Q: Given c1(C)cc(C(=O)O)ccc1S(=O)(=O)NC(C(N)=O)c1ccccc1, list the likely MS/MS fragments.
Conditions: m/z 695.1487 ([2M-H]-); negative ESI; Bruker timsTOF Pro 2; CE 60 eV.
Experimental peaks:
91.056 = 3.7
107.050 = 4.3
135.045 = 26.2
151.040 = 40.5
155.017 = 71.7
170.028 = 5.1
199.007 = 100.0
240.105 = 15.6
260.075 = 71.8
283.109 = 16.2
